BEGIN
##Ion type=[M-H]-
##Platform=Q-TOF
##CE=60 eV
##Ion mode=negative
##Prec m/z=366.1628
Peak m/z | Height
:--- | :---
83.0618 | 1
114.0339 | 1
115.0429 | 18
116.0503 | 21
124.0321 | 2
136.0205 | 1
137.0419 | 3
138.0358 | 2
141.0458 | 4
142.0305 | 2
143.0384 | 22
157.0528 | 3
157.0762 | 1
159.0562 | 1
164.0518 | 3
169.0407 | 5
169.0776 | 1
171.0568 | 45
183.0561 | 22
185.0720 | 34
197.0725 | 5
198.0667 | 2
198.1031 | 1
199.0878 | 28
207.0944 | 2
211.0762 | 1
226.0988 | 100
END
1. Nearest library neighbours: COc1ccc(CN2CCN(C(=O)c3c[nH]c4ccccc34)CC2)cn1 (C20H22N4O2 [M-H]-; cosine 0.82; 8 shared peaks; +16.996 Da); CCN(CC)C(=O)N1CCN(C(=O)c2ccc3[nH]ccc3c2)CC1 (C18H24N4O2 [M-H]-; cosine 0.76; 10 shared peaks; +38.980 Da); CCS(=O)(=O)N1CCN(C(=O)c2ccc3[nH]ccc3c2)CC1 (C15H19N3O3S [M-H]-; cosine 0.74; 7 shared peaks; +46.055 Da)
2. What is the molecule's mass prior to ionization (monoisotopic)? 367.1696
3. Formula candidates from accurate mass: C13H24ClF2N7O (+0.5 ppm), C21H22FN3O2 (+1.3 ppm), C18H26ClF4N (+3.0 ppm), C15H24F3N3O4 (-4.9 ppm); 61 CHNOPSFCl formulas within 10 ppm
4. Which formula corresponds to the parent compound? C21H22FN3O2
5. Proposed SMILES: COc1ccc(CN2CCN(C(=O)c3c[nH]c4ccccc34)CC2)cc1F
